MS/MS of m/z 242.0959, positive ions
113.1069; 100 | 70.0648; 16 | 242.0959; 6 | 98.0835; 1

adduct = [M+H]+
formula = C10H15N3O2S
precursor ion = C10H16N3O2S+
smiles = CN1CCN(Cc2nc(C(=O)O)cs2)CC1
instrument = Orbitrap ID-X
collision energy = NCE 30%
